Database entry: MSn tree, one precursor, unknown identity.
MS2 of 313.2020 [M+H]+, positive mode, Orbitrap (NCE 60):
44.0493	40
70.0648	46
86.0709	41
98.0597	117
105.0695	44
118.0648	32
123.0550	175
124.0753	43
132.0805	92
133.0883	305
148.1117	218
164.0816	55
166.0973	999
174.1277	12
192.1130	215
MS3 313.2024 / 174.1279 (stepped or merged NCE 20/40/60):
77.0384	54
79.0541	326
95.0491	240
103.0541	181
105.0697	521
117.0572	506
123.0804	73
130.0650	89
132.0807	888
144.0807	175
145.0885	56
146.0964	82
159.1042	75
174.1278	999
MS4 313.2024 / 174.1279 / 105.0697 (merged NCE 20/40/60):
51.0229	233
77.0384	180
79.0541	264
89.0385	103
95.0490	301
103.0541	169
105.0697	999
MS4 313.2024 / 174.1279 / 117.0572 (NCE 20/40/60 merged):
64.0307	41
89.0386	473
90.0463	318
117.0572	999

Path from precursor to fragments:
C18H25N4O+, minus C6H9N3O gives C12H16N+, minus C4H7N gives C8H9+
C18H25N4O+, minus C6H9N3O gives C12H16N+, minus C4H9 gives C8H7N+
Molecular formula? C18H24N4O
What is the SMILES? c1cc(C)cc(N2CCN(c3nc(=O)c(C)c(C)[nH]3)CC2)c1C
